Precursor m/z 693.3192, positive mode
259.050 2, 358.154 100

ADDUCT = [2M+Na]+
FORMULA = C17H22FN3O3
SMILES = NC(=O)CC(NC(=O)c1ccccc1F)C(=O)NC1CCCCC1
INSTRUMENT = Bruker timsTOF Pro 2
COLLISION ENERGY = 40 eV
CCS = 261.6
